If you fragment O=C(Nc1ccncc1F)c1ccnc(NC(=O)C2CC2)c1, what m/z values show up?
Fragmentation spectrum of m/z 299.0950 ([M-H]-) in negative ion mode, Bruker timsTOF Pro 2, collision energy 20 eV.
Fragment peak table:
Product m/z: 211.063; 279.089; 299.095
rel. int.: 8; 100; 64
ann: C11H7N4O-; C15H11N4O2-; C15H12FN4O2-
